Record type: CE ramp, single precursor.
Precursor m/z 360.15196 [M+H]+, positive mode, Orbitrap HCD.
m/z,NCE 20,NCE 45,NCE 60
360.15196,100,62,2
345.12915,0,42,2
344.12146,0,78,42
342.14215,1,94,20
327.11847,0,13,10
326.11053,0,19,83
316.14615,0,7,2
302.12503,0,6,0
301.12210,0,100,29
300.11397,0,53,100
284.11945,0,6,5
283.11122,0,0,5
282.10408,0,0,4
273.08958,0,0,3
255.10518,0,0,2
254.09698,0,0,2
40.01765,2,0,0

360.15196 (C20H19BN3O3+) dominates at low energy and 300.11397 (C19H14N3O+) at high energy.
{"fragments": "345.12915 C19H16BN3O3+, 344.12146 C19H15BN3O3+, 342.14215 C20H17BN3O2+, 327.11847 C19H14BN3O2+, 326.11053 C19H13BN3O2+, 301.12210 C19H15N3O+, 300.11397 C19H14N3O+", "formula": "C20H18BN3O3", "smiles": "COc1c(B(O)O)cccc1-c1nc2ccc3[nH]ncc3c2c2c1CCC2"}
